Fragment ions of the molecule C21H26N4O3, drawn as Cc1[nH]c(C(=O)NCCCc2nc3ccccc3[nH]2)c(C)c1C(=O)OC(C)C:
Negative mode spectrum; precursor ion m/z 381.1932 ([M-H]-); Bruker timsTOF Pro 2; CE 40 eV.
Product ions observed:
# high [30-100%]
174.104 [C10H12N3-] / 180.103 [C10H14NO2-]
# mid [5-30%]
94.067 [C6H8N-] / 138.056 [C7H8NO2-]
# low [0-5%]
130.053 [C8H6N2-] / 137.048 / 157.077 [C10H9N2-] / 200.083 [C11H10N3O-]
Collision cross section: 201.9
